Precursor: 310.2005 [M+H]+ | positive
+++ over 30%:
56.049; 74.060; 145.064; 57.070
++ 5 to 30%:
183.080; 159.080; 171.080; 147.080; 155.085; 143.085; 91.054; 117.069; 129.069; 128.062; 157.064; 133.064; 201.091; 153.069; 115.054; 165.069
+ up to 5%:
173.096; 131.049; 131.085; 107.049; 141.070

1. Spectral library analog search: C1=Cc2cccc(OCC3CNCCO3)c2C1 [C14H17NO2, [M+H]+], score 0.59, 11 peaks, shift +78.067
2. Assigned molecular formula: C17H27NO4
3. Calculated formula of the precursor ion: C17H28NO4+
4. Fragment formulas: 183.080 C13H11O+; 145.064 C10H9O+; 74.060 C3H8NO+; 57.070 C4H9+; 56.049 C3H6N+
5. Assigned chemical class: Tetralins
6. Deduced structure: CC(C)(C)NCC(O)COc1cccc2c1CC(O)C(O)C2
7. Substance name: nadolol
8. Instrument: Orbitrap ID-X
9. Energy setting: NCE 60
